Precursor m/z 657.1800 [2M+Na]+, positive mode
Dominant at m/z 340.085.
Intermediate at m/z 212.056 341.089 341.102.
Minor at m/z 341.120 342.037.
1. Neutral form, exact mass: 317.0946
2. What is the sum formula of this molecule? C14H15N5O2S
3. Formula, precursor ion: C28H30N10NaO4S2+
4. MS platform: Bruker timsTOF Pro 2
5. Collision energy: 60 eV
6. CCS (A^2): 236.8
